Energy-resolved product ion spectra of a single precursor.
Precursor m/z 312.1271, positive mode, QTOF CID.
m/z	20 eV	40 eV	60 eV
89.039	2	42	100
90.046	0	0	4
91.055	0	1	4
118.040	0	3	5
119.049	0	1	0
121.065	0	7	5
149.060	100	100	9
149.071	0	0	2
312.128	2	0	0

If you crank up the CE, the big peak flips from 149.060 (C9H9O2+) to 89.039 (C7H5+).
Adduct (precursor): [M+H]+. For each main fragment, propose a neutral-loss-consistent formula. 149.060 C9H9O2+, 89.039 C7H5+. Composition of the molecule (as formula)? C15H21NO4S. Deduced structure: COCc1ccc(C(=O)N2CCS(=O)(=O)CCC2C)cc1.
